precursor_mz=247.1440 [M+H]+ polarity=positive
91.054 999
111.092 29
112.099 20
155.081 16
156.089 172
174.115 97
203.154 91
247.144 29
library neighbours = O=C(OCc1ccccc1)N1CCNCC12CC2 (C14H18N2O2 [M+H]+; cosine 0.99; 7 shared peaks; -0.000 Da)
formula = C14H18N2O2
diagnostic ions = 91.054 = benzyl/tropylium
smiles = O=C(OCc1ccccc1)N1CCNC2(CC2)C1
instrument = Orbitrap ID-X
collision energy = NCE 20%
